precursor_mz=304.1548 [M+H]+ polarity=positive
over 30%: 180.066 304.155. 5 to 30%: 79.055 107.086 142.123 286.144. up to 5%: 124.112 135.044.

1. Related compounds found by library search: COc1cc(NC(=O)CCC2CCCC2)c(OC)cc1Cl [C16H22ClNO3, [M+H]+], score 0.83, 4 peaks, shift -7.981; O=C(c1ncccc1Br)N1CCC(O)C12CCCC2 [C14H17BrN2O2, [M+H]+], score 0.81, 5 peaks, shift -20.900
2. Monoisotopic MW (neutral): 303.1471
3. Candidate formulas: C17H21NO4 (+1.5 ppm), C18H17N5 (-2.9 ppm), C15H20F3NO2 (+9.6 ppm); 23 CHNOPSFCl formulas within 10 ppm
4. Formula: C17H21NO4
5. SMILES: O=C(Cc1ccc(C(=O)O)cc1)NC1CC2CCC(C1)C2O
6. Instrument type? Bruker timsTOF Pro 2
7. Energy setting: 20 eV
8. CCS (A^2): 176.0
